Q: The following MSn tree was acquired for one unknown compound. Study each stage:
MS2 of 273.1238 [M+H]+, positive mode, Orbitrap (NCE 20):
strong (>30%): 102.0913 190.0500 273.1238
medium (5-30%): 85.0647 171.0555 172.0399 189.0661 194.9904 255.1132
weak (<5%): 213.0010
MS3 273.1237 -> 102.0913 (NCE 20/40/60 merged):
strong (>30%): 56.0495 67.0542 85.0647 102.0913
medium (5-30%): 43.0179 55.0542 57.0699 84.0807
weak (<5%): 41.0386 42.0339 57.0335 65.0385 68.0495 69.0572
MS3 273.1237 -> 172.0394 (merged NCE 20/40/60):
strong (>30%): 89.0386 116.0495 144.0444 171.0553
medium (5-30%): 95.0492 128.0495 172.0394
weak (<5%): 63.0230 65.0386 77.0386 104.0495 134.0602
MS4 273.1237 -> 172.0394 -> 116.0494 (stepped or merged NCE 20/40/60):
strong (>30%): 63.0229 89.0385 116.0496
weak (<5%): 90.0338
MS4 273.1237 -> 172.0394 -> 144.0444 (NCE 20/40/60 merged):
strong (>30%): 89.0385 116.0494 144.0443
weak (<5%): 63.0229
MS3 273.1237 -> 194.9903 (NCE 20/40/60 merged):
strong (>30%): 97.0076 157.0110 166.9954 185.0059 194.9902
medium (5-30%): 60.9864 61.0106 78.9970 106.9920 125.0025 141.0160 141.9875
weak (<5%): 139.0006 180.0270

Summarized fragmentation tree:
C15H17N2O3+ -(C10H5NO2)-> C5H12NO+
C15H17N2O3+ -(C5H11NO)-> C10H6NO2+ -(C2O2)-> C8H6N+
C15H17N2O3+ -(C5H11NO)-> C10H6NO2+ -(CO)-> C9H6NO+
Which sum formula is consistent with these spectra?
C15H16N2O3
Structure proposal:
O1CCCC1CNC(=O)c1c[nH]c2ccccc2c1=O
